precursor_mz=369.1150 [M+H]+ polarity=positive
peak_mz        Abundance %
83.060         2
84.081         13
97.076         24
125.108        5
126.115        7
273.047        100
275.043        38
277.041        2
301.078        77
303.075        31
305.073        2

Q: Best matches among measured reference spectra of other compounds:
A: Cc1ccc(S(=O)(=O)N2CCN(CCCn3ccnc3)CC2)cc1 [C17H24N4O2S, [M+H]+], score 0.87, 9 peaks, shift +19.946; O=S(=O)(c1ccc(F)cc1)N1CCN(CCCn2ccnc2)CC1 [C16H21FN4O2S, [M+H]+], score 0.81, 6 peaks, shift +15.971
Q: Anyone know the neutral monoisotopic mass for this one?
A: 368.1074
Q: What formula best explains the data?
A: C16H21ClN4O2S
Q: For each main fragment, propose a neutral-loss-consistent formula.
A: 301.078 C13H18ClN2O2S+, 273.047 C11H14ClN2O2S+, 97.076 C5H9N2+
Q: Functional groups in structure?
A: tertiary amine, sulfonamide, benzene ring, piperazine, imidazole, aryl chloride
Q: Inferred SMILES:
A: O=S(=O)(c1ccc(Cl)cc1)N1CCN(CCCn2ccnc2)CC1
Q: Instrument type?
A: Bruker timsTOF Pro 2
Q: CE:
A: 40 eV
Q: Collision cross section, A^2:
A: 178.7
